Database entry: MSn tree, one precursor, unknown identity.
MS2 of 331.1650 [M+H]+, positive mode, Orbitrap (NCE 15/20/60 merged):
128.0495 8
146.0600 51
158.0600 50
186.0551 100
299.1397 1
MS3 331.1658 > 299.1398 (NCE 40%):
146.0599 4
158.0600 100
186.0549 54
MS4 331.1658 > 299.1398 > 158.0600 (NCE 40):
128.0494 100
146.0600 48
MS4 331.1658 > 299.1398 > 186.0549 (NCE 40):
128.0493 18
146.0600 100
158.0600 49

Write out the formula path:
C18H23N2O4+ -(CH4O)-> C17H19N2O3+ -(C7H11NO2)-> C10H8NO+
C18H23N2O4+ -(CH4O)-> C17H19N2O3+ -(C6H11NO)-> C11H8NO2+
formula: C18H22N2O4
smiles: CCC(CC)(NC(=O)Cn1ccc2ccccc2c1=O)C(=O)OC
